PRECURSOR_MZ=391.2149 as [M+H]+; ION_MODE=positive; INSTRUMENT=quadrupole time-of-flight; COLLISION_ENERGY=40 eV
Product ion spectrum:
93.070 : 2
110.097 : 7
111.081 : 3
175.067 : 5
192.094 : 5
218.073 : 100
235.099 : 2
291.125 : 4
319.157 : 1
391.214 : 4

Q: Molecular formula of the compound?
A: C20H27FN4O3
Q: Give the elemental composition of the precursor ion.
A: C20H28FN4O3+
Q: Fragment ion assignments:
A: 218.073 C11H9FN3O+, 192.094 C10H11FN3+, 110.097 C7H12N+
Q: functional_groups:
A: alcohol, urea, benzene ring, imidazole, aryl fluoride
Q: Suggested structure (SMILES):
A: CCOC1CC(O)(CNC(=O)NCc2ccc(-n3ccnc3)c(F)c2)C1(C)C
